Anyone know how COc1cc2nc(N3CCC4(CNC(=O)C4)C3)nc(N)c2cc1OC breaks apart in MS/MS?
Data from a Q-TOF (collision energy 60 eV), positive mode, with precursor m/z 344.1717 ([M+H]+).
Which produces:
189.077 / 12
205.074 / 19
217.073 / 55
269.104 / 19
271.125 / 35
299.115 / 15
300.146 / 19
328.141 / 100
CCS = 189.9
